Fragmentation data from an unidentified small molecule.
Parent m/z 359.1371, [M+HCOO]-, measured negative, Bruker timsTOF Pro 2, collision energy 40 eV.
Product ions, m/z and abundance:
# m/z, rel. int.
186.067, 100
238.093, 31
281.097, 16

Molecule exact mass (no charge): 314.1379
Annotate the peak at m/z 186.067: C10H8N3O-
Identify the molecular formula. C16H18N4O3
Hydrogen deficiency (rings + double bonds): 10
Functional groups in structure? amide; methoxy; benzene ring; pyrrolidine; imidazole
Top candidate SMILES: COC1CC(C(N)=O)N(C(=O)c2ccc(-n3ccnc3)cc2)C1
Which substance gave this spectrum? (2S,4S)-1-[4-(1H-imidazol-1-yl)benzoyl]-4-methoxypyrrolidine-2-carboxamide
